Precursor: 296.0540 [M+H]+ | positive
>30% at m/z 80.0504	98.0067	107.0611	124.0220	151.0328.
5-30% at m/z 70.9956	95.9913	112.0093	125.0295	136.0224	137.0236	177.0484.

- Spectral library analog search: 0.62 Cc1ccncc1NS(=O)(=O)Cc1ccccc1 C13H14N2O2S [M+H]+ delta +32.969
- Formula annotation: C9H14FN3O3S2
- Molecular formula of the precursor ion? C9H15FN3O3S2+
- Assign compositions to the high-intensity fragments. 177.0484 C9H9N2S+, 151.0328 C7H7N2S+, 112.0093 C4H4N2S+
- Structure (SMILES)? Cc1nc(N2CC(F)CC2CO)sc1S(N)(=O)=O
- Identity: 2-[(2S,4S)-4-fluoro-2-(hydroxymethyl)pyrrolidin-1-yl]-4-methyl-1,3-thiazole-5-sulfonamide
- Which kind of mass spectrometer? Bruker timsTOF Pro 2
- Energy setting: 60 eV
- CCS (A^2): 162.3
